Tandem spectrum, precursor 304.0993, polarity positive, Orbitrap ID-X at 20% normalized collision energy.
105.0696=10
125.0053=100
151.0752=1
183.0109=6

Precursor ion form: [M+H]+. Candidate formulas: C11H17F4NO2S (+1.4 ppm), C9H14FN7O2S (+2.1 ppm), C16H17NO3S (-2.9 ppm), C7H19FN5O3PS (-3.3 ppm), C8H19ClFN5O2S (-3.9 ppm); 24 CHNOPSFCl formulas within 5 ppm. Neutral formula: C16H17NO3S. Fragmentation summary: 183.0109 C8H7O3S+; 125.0053 C6H5OS+; 105.0696 C8H9+. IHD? 9. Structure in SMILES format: c1cc(C(=O)OCC(=O)NCc2cccc(C)c2)sc1C.
